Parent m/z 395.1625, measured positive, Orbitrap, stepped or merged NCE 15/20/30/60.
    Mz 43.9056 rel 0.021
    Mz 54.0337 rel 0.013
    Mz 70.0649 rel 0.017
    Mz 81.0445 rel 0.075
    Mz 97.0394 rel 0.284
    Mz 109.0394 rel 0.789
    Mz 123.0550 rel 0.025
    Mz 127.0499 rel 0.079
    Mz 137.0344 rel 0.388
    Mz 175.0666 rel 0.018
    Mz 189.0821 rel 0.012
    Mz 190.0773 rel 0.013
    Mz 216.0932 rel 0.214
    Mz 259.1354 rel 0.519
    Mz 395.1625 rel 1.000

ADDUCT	[M+H]+
CANDIDATE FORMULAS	C20H19FN6O2 (-0.3 ppm), C22H22F4O2 (-0.9 ppm), C9H22ClF3N10O2 (-4.0 ppm); 70 CHNOPSFCl formulas within 5 ppm
FORMULA	C20H19FN6O2
FRAGMENTS	259.1354 C14H16FN4+, 137.0344 C6H5N2O2+, 109.0394 C5H5N2O+
SMILES	O=C(Cn1ncccc1=O)N1CCN(c2ncnc(-c3ccccc3)c2F)CC1
